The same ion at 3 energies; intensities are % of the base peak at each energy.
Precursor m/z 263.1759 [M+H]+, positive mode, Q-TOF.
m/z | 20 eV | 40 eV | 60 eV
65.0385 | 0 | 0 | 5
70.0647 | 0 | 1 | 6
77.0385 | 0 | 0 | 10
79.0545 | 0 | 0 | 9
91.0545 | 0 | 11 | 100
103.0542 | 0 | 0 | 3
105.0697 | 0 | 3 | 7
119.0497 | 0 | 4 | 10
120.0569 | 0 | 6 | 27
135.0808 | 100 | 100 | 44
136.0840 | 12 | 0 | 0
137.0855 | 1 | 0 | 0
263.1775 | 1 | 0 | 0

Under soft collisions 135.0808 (C9H11O+) leads; under hard collisions 91.0545 (C7H7+) leads.
Main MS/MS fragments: 135.0808 C9H11O+, 120.0569 C8H8O+, 91.0545 C7H7+
What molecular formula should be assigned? C15H22N2O2
Any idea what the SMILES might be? COc1ccc(CN(C)C(=O)C2CCCN2)cc1C
